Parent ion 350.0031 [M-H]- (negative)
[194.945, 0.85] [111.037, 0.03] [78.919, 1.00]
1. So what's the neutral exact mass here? 351.0106
2. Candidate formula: C15H14BrNO4
3. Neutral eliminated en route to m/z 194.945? C7H9NO3
4. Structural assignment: O=C(c1cc2cccc(Br)c2o1)N1CCC(C)(C(=O)O)C1
5. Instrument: Bruker timsTOF Pro 2
6. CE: 40 eV
7. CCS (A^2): 189.2
